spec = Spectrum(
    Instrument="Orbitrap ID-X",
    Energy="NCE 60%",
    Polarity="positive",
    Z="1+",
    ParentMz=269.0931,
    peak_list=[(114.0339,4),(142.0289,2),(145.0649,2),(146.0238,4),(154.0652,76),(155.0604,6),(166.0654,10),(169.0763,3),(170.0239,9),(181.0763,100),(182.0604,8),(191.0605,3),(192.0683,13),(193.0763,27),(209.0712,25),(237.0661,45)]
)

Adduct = [M+H]+
Neutral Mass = 268.0848
Candidate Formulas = C9H18Cl2N4O (+0.2 ppm), C8H18ClN4O2P (+0.9 ppm), C15H12N2O3 (+3.8 ppm), C9H14F2N2O5 (-4.7 ppm); 13 CHNOPSFCl formulas within 5 ppm
Formula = C15H12N2O3
Neutral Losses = CH4O (methanol) to 237.0661
Rdbe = 11
Smiles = COC(=O)c1[nH]c(=O)c2ccccc2c1-c1ccc[nH]1
